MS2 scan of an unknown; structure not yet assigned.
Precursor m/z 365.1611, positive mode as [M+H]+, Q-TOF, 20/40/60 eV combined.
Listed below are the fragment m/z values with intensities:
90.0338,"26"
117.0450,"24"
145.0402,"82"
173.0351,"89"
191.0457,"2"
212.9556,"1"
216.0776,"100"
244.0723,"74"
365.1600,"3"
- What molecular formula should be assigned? C20H20N4O3
- Putative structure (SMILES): Cc1ccc(C)c(NC(=O)CN(C)C(=O)c2n[nH]c(=O)c3ccccc23)c1
